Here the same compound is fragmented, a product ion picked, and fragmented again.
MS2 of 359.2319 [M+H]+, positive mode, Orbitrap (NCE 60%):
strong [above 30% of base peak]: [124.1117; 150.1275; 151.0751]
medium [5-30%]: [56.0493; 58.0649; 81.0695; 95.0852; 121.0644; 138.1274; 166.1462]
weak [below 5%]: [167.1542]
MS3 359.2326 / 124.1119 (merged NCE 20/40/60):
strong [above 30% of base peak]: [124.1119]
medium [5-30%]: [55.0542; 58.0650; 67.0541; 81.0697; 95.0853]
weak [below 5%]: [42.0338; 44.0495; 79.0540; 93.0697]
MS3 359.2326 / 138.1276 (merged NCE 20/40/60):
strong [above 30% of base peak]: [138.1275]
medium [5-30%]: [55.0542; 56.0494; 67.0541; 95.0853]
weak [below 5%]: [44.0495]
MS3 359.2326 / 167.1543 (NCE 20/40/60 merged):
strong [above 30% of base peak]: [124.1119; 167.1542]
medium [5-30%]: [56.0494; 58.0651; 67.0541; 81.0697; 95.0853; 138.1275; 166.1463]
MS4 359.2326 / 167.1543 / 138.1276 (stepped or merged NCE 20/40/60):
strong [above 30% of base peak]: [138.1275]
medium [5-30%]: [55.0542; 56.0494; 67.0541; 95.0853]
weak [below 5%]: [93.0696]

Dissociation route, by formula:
C21H31N2O3+, minus C13H17NO3 gives C8H14N+
C21H31N2O3+, minus C12H15NO3 gives C9H16N+
C21H31N2O3+, minus C11H12O3 gives C10H19N2+, minus CH3N gives C9H16N+
What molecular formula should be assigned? C21H30N2O3
Tentative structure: COc1ccc(CCC(=O)N2CC(N3CC4CCCC4C3)C2)c(OC)c1
